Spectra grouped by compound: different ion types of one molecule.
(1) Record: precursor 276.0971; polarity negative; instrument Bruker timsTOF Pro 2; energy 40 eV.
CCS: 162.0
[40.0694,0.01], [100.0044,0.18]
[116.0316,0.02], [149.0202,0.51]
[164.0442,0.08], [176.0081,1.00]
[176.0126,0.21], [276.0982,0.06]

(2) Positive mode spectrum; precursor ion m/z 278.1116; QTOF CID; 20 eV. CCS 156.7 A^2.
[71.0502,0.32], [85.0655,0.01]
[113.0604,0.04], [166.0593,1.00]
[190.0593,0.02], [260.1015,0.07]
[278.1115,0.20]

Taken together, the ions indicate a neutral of 277.1044 from 276.0971 as [M-H]-, 277.1043 from 278.1116 as [M+H]+.
Assigned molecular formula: C11H14F3N3O2. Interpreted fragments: from the [M-H]- precursor, 176.0081 C5HF3N3O-; 164.0442 C5H5F3N3-. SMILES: Cn1nc(NC(=O)CC2CCCO2)cc1C(F)(F)F.
